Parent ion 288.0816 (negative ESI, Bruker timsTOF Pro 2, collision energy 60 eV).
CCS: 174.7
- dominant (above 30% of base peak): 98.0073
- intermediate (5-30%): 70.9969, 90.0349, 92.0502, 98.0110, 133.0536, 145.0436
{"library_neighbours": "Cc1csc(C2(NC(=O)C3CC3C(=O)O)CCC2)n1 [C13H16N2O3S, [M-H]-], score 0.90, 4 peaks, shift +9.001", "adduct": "[M-H]-", "formula": "C14H15N3O2S", "smiles": "CC(=O)Nc1cccc(C(=O)NCc2nc(C)cs2)c1", "name": "3-acetamido-N-[(4-methyl-1,3-thiazol-2-yl)methyl]benzamide"}
